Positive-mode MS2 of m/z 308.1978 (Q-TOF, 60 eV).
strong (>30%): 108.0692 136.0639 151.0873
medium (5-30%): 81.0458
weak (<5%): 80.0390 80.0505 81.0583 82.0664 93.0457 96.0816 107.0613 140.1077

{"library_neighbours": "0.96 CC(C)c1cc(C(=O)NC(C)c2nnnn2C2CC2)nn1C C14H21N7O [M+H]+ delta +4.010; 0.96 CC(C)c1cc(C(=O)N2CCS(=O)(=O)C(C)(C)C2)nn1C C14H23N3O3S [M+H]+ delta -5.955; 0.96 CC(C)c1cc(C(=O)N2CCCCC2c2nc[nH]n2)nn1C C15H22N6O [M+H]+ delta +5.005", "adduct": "[M+H]+", "candidate_formulas": "C13H26FN3O4 (-0.7 ppm), C14H30NO4P (-2.3 ppm), C16H25N3O3 (+3.0 ppm), C14H22FN7 (-5.0 ppm), C10H26N7O2P (+6.4 ppm); 14 CHNOPSFCl formulas within 10 ppm", "formula": "C16H25N3O3", "smiles": "C(C)(C)c1cc(C(=O)N2CCCCC2CCC(=O)O)nn1C"}
